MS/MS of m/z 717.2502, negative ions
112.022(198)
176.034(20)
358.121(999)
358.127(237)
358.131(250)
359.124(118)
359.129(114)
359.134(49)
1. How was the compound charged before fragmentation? [2M-H]-
2. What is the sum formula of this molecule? C18H21N3O3S
3. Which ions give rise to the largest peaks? 112.022 C5H6NS-
4. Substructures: amide; benzene ring; morpholine; thiazole
5. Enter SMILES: CCc1ncc(C(=O)Nc2ccc(C)c(C(=O)N3CCOCC3)c2)s1
6. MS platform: Bruker timsTOF Pro 2
7. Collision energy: 20/40/60 eV combined
8. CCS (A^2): 259.6
